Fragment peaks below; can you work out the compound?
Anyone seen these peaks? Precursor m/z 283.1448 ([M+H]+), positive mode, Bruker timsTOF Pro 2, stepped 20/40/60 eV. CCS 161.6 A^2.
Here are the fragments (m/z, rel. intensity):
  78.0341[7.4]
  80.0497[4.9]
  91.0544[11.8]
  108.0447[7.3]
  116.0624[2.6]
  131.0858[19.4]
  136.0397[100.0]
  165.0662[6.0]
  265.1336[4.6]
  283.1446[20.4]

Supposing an [M+H]+ ion, M works out to 283.1448 - 1.0073 = 282.1375 Da.
Even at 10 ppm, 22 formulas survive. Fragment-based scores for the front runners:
C14H19FN2O3 -1.6 ppm, 97%
C17H18N2O2 +2.5 ppm, 100%
C10H15FN8O +7.9 ppm, 33%
C14H22N2O2S -9.5 ppm, 97%
The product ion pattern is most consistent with C17H18N2O2 (mass error +2.5 ppm, RDBE 10).
Consistent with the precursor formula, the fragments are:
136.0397 C7H6NO2+, loss of C10H13N
131.0858 C10H11+, loss of C7H8N2O2
108.0447 C6H6NO+, loss of C11H13NO
91.0544 C7H7+, loss of C10H12N2O2; benzyl/tropylium
78.0341 C5H4N+, loss of C12H15NO2
Annotated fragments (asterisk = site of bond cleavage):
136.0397 *C(=O)c1cccn(C)c1=O
131.0858 *CC1CC1c1ccccc1
108.0447 *c1cccn(C)c1=O
91.0544 *C(*)c1ccccc1
These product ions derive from c1ccccc1C1CC1CNC(=O)c1cccn(C)c1=O, molecular formula C17H18N2O2.
